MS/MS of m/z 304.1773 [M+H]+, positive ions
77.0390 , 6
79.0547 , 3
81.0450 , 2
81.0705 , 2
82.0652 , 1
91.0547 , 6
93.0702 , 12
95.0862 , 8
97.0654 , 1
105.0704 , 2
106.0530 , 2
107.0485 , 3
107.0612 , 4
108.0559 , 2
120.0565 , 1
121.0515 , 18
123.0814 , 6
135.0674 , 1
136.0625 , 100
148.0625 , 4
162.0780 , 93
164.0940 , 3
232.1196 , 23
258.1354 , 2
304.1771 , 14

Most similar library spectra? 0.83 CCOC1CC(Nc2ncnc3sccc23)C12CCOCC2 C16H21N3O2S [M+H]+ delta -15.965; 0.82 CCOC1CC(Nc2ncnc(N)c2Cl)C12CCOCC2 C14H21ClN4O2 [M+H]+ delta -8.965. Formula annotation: C15H21N5O2. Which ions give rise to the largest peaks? 232.1196 C11H14N5O+; 162.0780 C7H8N5+; 136.0625 C5H6N5+. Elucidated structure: CCOC1CC(Nc2ccc3nncn3n2)C12CCOCC2. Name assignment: N-[(1R,3R)-3-ethoxy-7-oxaspiro[3.5]nonan-1-yl]-[1,2,4]triazolo[4,3-b]pyridazin-6-amine. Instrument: Bruker timsTOF Pro 2. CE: 40 eV. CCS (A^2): 178.3.
